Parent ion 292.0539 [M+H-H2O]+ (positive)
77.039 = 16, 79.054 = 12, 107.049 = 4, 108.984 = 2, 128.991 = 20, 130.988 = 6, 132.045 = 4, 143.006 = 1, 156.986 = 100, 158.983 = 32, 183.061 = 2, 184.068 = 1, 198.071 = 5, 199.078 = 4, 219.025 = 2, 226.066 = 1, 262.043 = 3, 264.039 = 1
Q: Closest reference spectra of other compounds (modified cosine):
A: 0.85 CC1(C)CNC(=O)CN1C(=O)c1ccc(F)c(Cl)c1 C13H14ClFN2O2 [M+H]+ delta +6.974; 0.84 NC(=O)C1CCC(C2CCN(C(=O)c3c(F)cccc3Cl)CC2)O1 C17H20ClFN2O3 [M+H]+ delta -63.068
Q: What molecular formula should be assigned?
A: C15H13ClFNO3
Q: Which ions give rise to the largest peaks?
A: 198.071 C13H9FN+, 156.986 C7H3ClFO+, 132.045 C8H6NO+, 128.991 C6H3ClF+, 107.049 C7H7O+, 79.054 C6H7+, 77.039 C6H5+
Q: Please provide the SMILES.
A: COc1ccc(NC(=O)c2cccc(Cl)c2F)cc1CO
Q: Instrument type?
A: Bruker timsTOF Pro 2
Q: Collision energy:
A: 40 eV
Q: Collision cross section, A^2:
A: 163.2
